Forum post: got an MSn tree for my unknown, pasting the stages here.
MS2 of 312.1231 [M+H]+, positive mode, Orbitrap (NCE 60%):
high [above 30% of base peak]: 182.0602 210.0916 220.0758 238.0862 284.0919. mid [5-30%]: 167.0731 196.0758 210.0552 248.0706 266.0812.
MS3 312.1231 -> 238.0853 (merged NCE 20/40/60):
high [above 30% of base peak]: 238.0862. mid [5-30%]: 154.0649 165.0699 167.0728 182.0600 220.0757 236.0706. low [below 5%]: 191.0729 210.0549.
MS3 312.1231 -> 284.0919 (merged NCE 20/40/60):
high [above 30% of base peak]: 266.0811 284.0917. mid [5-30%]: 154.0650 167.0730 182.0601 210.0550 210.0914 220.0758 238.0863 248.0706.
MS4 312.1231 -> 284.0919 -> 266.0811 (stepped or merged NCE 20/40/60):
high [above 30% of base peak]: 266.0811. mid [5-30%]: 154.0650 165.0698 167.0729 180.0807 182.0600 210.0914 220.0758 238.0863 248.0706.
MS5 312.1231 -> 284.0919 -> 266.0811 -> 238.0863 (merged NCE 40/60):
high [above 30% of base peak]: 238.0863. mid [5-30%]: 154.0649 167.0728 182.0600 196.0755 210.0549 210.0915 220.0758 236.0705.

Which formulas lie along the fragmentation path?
C18H18NO4+ -(C3H6O2)-> C15H12NO2+
C18H18NO4+ -(C2H4)-> C16H14NO4+ -(H2O)-> C16H12NO3+ -(CO)-> C15H12NO2+
Formula: C18H17NO4
Smiles: C(C)OC(=O)c1cc2c(n(-c3ccccc3)c1=O)CCCC2=O
